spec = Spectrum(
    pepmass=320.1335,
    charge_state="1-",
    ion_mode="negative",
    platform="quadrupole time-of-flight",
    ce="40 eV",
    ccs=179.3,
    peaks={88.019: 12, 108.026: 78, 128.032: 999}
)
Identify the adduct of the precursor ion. [M-H]-
So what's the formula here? C15H17F2N5O
MS2 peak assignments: 128.032 C6H4F2N-
Identify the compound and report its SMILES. c1ccc(NC(=O)NC2CCCn3nc(CC)nc32)c(F)c1F
